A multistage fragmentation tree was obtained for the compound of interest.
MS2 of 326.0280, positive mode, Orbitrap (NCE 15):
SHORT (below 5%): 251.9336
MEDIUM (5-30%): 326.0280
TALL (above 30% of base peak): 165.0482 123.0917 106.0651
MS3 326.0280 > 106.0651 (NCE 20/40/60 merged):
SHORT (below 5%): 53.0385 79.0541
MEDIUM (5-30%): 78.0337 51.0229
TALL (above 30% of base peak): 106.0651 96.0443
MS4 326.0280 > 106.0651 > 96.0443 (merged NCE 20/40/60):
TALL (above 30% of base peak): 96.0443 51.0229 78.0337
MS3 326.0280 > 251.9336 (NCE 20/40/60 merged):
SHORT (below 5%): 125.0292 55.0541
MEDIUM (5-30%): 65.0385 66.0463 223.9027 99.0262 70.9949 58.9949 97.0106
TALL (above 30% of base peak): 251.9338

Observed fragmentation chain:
C14H14Cl2N3S+ -(C7H6Cl2N2S)-> C7H8N+
What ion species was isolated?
[M+H]+
From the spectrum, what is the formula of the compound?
C14H13Cl2N3S
Predicted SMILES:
S=C(NCCc1ccccn1)Nc1ccc(Cl)c(Cl)c1
What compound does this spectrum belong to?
N-(3,4-dichlorophenyl)-N'-[2-(2-pyridinyl)ethyl]thiourea
